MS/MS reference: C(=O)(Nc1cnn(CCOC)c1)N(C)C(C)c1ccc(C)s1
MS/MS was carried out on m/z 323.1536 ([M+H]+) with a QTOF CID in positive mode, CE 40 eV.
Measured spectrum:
large [> 30 %]: 125.0424 [C7H9S+]; 136.0510 [C6H6N3O+]; 168.0773 [C7H10N3O2+]. medium [5–30 %]: 91.0543; 97.0109 [C5H5S+]; 109.0402 [C5H5N2O+]. small [≤ 5 %]: 81.0448 [C4H5N2+]; 93.0447 [C5H5N2+]; 108.0560 [C5H6N3+]; 110.0354 [C4H4N3O+]; 127.0383.
